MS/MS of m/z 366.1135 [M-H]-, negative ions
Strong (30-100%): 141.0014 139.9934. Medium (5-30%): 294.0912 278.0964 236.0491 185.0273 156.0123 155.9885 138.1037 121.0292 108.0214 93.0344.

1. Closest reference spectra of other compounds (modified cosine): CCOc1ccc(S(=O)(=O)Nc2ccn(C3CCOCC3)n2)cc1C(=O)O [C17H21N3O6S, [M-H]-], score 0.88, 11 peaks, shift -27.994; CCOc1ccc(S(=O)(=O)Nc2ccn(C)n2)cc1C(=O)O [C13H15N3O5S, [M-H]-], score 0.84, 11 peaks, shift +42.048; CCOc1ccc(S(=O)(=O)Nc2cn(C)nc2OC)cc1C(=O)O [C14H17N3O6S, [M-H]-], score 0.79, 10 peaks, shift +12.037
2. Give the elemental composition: C16H21N3O5S
3. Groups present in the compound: carboxylic acid; sulfonamide; benzene ring; pyrazole
4. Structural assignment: CCOc1ccc(S(=O)(=O)Nc2cc(C)n(C(C)C)n2)cc1C(=O)O
5. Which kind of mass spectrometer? Bruker timsTOF Pro 2
6. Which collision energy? 40 eV
7. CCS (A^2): 178.5
